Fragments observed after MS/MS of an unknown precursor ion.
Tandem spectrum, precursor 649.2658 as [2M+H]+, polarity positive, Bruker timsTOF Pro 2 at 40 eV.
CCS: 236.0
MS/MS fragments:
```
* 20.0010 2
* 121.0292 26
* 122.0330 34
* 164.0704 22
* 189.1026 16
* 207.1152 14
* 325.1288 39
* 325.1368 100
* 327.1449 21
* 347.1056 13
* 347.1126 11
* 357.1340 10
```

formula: C16H18F2N2O3
smiles: O=C(c1cccc(O)c1)N1CCN(C(=O)C2CC2C(F)F)CC1
